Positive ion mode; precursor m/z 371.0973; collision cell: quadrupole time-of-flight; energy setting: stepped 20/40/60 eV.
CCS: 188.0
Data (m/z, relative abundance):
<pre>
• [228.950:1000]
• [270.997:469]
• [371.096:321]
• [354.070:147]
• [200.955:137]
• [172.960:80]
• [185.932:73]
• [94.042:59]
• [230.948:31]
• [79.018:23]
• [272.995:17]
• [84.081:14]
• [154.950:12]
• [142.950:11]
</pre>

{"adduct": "[M+H]+", "formula": "C16H23BrN2O3", "smiles": "CCCOc1c(Br)cc(C(=O)N2CCCC(N)C2)cc1OC", "name": "1-(3-bromo-5-methoxy-4-propoxybenzoyl)piperidin-3-amine"}
